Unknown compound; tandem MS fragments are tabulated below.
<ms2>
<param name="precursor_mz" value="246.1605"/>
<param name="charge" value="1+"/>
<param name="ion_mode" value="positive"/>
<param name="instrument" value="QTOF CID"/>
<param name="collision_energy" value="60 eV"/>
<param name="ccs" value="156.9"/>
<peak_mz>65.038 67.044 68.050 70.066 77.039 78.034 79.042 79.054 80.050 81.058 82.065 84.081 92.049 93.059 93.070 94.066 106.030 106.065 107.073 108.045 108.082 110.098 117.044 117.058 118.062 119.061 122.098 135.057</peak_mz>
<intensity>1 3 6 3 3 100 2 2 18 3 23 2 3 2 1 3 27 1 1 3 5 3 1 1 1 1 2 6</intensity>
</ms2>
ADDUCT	[M+H]+
FORMULA	C14H19N3O
SMILES	O=C(NCC1CCN(C2CC2)C1)c1ccncc1
NAME	N-[(1-cyclopropylpyrrolidin-3-yl)methyl]pyridine-4-carboxamide
